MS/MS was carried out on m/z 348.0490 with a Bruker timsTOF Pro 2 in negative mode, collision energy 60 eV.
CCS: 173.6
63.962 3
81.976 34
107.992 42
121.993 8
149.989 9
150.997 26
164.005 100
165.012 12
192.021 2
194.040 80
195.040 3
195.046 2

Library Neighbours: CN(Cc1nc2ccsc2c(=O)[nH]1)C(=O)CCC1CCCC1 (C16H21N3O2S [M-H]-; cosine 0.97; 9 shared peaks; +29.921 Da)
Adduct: [M-H]-
Candidate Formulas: C15H15N3O3S2 (+2.3 ppm), C15H7F4N5O (-6.9 ppm), C9H20ClN3O5S2 (+8.6 ppm); 106 CHNOPSFCl formulas within 10 ppm
Formula: C15H15N3O3S2
Fragments: 194.040 C8H8N3OS-; 164.005 C7H4N2OS-; 150.997 C6H3N2OS-
Smiles: CN(Cc1nc2ccsc2c(=O)[nH]1)S(=O)(=O)Cc1ccccc1
